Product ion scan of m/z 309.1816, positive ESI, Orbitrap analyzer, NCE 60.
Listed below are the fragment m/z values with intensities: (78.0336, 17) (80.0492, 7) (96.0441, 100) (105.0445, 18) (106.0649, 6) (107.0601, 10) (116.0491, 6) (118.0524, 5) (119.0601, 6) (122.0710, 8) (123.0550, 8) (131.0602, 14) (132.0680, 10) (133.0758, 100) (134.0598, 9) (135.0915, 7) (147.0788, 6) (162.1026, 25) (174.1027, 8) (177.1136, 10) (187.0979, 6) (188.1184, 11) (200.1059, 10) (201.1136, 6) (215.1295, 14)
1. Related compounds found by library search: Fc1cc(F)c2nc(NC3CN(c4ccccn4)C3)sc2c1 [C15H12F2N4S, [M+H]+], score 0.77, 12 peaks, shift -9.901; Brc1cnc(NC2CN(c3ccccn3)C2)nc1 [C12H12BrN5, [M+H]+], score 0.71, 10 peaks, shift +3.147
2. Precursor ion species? [M+H]+
3. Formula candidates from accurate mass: C16H30ClFS (+0.8 ppm), C13H25FN2O5 (-1.4 ppm), C17H20N6 (-2.0 ppm), C15H29ClO4 (-3.6 ppm); 11 CHNOPSFCl formulas within 5 ppm
4. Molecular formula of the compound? C17H20N6
5. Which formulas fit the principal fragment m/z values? 162.1026 C9H12N3+, 133.0758 C8H9N2+, 105.0445 C6H5N2+
6. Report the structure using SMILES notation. Cc1cc(N(C)C2CN(c3ccccn3)C2)n2nc(C)cc2n1
